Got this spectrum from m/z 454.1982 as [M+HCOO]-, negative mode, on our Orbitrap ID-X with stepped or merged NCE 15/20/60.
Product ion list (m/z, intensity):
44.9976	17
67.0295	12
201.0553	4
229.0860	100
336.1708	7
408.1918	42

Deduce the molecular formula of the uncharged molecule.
C23H27N3O4
Annotation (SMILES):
Cc1c(OC(C)C(=O)NCCCn2ccnc2)ccc2c3c(c(=O)oc12)CCCC3
